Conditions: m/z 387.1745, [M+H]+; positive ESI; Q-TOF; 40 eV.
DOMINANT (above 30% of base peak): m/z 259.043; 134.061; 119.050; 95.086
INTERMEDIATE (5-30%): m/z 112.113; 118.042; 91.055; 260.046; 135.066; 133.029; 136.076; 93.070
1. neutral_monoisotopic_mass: 386.1664
2. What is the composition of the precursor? C21H27N2O3S+
3. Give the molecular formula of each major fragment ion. 259.043 C14H11O3S+; 134.061 C8H8NO+; 119.050 C8H7O+; 112.113 C7H14N+; 95.086 C7H11+
4. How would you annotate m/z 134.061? C8H8NO+
5. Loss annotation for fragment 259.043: C7H16N2
6. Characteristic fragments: 91.055 = benzyl/tropylium
7. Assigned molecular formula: C21H26N2O3S
8. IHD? 10
9. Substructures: amide; primary amine; benzene ring
10. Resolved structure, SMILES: NCC1CCC(NC(=O)c2cccc(CS(=O)(=O)c3ccccc3)c2)CC1
